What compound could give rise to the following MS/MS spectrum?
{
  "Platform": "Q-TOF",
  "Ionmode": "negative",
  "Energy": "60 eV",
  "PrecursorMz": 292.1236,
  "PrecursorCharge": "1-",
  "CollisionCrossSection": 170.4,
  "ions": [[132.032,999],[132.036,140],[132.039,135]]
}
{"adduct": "[M-H]-", "neutral_mass": "293.1310", "precursor_ion": "C13H18N5OS-", "formula": "C13H19N5OS", "rdbe": "7", "groups": "phenol; tertiary amine; thioether; benzene ring", "smiles": "CCN(CC)CCSc1nnnn1-c1ccc(O)cc1", "name": "4-(5-{[2-(diethylamino)ethyl]sulfanyl}-1H-1,2,3,4-tetrazol-1-yl)phenol"}
